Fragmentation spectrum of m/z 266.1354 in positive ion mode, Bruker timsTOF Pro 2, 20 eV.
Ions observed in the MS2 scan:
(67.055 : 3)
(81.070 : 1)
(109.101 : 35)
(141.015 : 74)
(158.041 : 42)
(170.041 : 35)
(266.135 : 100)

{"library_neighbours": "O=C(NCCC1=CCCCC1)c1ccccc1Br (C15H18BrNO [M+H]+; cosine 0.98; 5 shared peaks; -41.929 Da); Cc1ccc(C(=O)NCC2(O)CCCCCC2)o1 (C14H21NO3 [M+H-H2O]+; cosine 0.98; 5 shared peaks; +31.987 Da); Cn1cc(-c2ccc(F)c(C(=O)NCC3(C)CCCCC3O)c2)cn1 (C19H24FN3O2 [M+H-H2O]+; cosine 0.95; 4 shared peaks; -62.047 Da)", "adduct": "[M+H-CH3OH]+", "formula": "C16H21F2NO2", "fragments": "158.041 C7H6F2NO+, 141.015 C7H3F2O+, 109.101 C8H13+", "name": "2,5-difluoro-N-{[1-(2-methoxyethyl)cyclopentyl]methyl}benzamide", "smiles": "COCCC1(CNC(=O)c2cc(F)ccc2F)CCCC1"}
